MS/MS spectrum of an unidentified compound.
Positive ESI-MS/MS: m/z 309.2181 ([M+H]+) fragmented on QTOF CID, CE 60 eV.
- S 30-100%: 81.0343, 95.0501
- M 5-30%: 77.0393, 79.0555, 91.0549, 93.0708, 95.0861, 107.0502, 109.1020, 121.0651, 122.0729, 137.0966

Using [M+H]+, the arithmetic 309.2181 - 1.0073 gives 308.2108 Da for M.
The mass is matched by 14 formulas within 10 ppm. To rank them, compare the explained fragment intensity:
C17H28N2O3 +2.7 ppm, 100%
C15H25FN6 -5.4 ppm, 38%
C10H25FN8O2 +7.7 ppm, 20%
Only C17H28N2O3 explains m/z 95.0501, assigning it to C6H7O+; C15H25FN6 does not.
Top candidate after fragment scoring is C17H28N2O3 at +2.7 ppm with RDBE 5.
Peak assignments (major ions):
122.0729 C8H10O+, loss of C9H19N2O2
107.0502 C7H7O+, loss of C10H22N2O2
95.0501 C6H7O+, loss of C11H22N2O2
81.0343 C5H5O+, loss of C12H24N2O2
79.0555 C6H7+, loss of C11H22N2O3
Fragment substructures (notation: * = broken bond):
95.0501 *C(*)C1CCOCC1
81.0343 *C(*)c1ccco1
Structure: CC(NC(=O)NC(c1ccco1)C(C)(C)C)C1CCOCC1 (C17H28N2O3).
